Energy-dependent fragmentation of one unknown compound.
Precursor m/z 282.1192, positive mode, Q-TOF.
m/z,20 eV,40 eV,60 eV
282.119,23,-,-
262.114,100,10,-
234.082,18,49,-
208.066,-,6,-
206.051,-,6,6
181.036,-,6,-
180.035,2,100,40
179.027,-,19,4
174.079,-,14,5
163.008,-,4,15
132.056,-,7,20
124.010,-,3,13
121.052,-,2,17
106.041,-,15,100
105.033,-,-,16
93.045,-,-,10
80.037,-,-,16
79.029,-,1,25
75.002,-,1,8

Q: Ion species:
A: [M+H]+
Q: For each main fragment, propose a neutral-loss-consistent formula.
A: 262.114 C12H16N5S+; 234.082 C10H12N5S+; 180.035 C6H6N5S+; 179.027 C6H5N5S+; 174.079 C8H8N5+; 163.008 C6H3N4S+; 80.037 C4H4N2+; 79.029 C4H3N2+
Q: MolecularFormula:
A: C12H16FN5S
Q: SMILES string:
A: c1cncc(-c2nnc(SCC(C)(C)F)n2CC)n1
